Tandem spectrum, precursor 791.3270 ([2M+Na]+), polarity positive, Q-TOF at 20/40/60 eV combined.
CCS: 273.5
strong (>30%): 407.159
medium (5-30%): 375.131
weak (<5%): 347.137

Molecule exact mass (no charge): 384.1685. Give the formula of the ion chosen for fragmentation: C42H48N4NaO10+. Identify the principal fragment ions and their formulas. 375.131 C20H20N2NaO4+. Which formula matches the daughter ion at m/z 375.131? C20H20N2NaO4+. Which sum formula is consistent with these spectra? C21H24N2O5. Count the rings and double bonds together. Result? 11. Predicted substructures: carboxylic acid, amide, methoxy, benzene ring, pyridine. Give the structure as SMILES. COC1(CNC(=O)c2cccn(Cc3cccc(C)c3)c2=O)CC(C(=O)O)C1.
